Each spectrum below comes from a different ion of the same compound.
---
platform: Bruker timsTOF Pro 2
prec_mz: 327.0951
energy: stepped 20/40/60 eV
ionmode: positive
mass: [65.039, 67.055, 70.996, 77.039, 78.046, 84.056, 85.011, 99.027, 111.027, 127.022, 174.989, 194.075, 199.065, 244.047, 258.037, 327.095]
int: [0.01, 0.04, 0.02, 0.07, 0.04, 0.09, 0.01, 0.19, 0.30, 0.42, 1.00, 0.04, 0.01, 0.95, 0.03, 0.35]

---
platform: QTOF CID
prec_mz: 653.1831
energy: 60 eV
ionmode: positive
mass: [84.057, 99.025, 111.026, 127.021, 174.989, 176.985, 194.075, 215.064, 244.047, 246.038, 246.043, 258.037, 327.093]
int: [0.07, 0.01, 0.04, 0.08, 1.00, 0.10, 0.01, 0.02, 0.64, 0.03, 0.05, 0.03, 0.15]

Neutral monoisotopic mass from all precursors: 326.0878 from 327.0951 as [M+H]+; 326.0879 from 653.1831 as [2M+H]+.
1. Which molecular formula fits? C13H18N4O2S2
2. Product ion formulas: from the [M+H]+ precursor, 244.047 C10H14NO2S2+; 174.989 C6H7O2S2+; 111.027 C6H7S+; 99.027 C5H7S+; 84.056 C3H6N3+
3. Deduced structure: S(=O)(=O)(c1sc(C)cc1C)N1CCCC1c1nncn1C
